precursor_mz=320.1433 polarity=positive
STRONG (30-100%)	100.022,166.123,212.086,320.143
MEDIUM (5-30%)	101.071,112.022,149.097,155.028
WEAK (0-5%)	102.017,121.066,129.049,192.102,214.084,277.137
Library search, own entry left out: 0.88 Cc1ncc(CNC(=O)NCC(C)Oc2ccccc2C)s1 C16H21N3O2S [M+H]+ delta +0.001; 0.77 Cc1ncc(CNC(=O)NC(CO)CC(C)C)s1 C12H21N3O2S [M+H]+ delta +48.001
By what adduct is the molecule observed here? [M+H]+
Deduce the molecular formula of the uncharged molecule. C16H21N3O2S
Assign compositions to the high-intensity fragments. 212.086 C9H14N3OS+; 166.123 C10H16NO+; 155.028 C6H7N2OS+; 149.097 C10H13O+; 112.022 C5H6NS+; 101.071 C4H9N2O+; 100.022 C4H6NS+
SMILES: Cc1cccc(OCC(C)NC(=O)NCc2scnc2C)c1
Compound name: 3-[(4-methyl-1,3-thiazol-5-yl)methyl]-1-[1-(3-methylphenoxy)propan-2-yl]urea
Instrument: Bruker timsTOF Pro 2
CE: 20 eV
CCS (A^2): 171.2
